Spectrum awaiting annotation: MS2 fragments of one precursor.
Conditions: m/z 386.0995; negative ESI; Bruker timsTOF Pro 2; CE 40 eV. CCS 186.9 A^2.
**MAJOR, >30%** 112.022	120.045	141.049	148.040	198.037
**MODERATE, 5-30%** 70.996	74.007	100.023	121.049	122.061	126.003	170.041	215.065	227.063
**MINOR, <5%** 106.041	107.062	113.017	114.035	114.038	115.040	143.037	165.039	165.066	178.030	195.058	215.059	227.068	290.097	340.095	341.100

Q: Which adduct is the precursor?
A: [M+HCOO]-
Q: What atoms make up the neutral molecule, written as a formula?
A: C15H17F2N3O2S
Q: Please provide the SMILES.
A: Cc1nc(C)c(CNC(=O)NCc2cccc(OC(F)F)c2)s1
